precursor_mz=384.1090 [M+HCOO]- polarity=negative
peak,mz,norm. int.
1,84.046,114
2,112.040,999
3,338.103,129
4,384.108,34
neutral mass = 339.1098
formula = C14H18ClN5O3
precursor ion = C15H19ClN5O5-
rdbe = 8
smiles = CNC(=O)C1CC(=O)N(C2CN(C(=O)c3c(Cl)cnn3C)C2)C1
name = 1-[1-(4-chloro-1-methyl-1H-pyrazole-5-carbonyl)azetidin-3-yl]-N-methyl-5-oxopyrrolidine-3-carboxamide
instrument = Bruker timsTOF Pro 2
collision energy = 20/40/60 eV combined
ccs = 185.6
